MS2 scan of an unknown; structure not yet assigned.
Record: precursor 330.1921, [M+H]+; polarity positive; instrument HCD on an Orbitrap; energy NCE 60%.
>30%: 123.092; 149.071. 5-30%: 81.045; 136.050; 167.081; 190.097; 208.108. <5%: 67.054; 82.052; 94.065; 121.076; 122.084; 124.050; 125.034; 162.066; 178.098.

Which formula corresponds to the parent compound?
C17H23N5O2
Structural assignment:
C1OCCCC1c1cc(NC(=O)c2cnc3n2CCCC3)n(C)n1
